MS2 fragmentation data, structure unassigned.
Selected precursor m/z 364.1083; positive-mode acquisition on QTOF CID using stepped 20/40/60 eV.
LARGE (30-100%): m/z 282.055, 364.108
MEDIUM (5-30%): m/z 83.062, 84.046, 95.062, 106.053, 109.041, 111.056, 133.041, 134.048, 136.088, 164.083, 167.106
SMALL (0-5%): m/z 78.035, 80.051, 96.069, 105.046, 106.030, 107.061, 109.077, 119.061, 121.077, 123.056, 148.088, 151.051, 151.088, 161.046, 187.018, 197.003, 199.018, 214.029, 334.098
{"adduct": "[M+H]+", "neutral_mass": "363.1001", "fragments": "282.055 C11H12N3O4S+; 164.083 C8H10N3O+; 133.041 C7H5N2O+; 109.041 C5H5N2O+; 84.046 C4H6NO+", "formula": "C15H17N5O4S", "groups": "sulfonamide, pyridine, pyrazole", "smiles": "Cc1noc2ncc(S(=O)(=O)NC3CCOC3c3cnn(C)c3)cc12"}
